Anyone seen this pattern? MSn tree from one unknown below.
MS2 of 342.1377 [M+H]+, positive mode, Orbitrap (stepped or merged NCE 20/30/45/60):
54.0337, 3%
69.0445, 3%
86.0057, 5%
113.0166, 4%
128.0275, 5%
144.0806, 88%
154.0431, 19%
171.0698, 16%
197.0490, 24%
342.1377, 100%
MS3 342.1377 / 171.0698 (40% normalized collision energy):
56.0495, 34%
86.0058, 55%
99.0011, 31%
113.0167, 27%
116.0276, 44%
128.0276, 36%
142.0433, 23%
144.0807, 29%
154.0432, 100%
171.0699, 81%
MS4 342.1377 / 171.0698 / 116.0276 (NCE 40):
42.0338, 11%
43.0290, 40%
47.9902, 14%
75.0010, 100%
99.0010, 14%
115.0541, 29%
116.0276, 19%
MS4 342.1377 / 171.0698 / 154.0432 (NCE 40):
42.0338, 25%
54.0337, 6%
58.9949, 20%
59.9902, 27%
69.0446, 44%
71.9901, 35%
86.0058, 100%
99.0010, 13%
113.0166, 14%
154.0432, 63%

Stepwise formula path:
C17H20N5OS+, minus C11H9NO gives C6H11N4S+, minus C3H5N gives C3H6N3S+
C17H20N5OS+, minus C11H9NO gives C6H11N4S+, minus H3N gives C6H8N3S+
Q: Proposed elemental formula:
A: C17H19N5OS
Q: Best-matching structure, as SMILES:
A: Cc1nnc(N2CC(NC(=O)Cc3cn(C)c4ccccc34)C2)s1
